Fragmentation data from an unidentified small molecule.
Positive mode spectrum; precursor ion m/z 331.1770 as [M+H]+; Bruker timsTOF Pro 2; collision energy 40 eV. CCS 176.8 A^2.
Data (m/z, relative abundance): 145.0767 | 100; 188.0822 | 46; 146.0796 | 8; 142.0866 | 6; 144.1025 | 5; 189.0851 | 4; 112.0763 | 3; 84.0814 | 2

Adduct [M+H]+ -> M = 331.1770 - 1.0073 = 330.1697 Da
Taking C17H22N4O3 from the 39 candidates at 10 ppm (+1.6 ppm error, RDBE 9).
Explaining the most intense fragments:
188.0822 C10H10N3O+, loss of C7H13NO2
145.0767 C9H9N2+, loss of C8H14N2O3
144.1025 C7H14NO2+, loss of C10H9N3O
142.0866 C7H12NO2+, loss of C10H11N3O
It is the C17H22N4O3 compound drawn as COC(=O)C1CCCN(C(=O)NCc2nc3ccccc3n2C)C1.
